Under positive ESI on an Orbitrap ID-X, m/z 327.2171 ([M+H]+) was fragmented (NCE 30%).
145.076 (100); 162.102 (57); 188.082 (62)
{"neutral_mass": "326.2107", "formula": "C19H26N4O", "groups": "urea; benzene ring; imidazole", "smiles": "CC(NC(=O)NC1CCC2CCCC2C1)c1nc2ccccc2[nH]1"}
